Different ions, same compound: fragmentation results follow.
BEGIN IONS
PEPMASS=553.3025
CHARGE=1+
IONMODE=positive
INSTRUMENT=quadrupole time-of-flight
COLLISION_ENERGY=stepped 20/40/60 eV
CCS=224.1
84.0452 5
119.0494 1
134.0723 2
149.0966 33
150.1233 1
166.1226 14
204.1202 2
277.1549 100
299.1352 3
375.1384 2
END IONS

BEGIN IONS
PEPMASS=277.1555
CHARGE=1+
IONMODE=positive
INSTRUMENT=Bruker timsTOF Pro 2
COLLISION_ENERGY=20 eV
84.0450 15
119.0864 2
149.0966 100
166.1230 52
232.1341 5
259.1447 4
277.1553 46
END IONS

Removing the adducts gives 276.1476 from 553.3025 as [2M+H]+, 276.1482 from 277.1555 as [M+H]+.
1. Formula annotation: C15H20N2O3
2. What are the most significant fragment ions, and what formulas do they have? from the [2M+H]+ precursor, 277.1549 C15H21N2O3+, 166.1226 C10H16NO+, 149.0966 C10H13O+, 84.0452 C4H6NO+
3. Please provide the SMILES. C1CC(C(=O)NCCc2ccc(C)c(OC)c2)NC1=O
4. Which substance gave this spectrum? (2R)-N-[2-(3-methoxy-4-methylphenyl)ethyl]-5-oxopyrrolidine-2-carboxamide
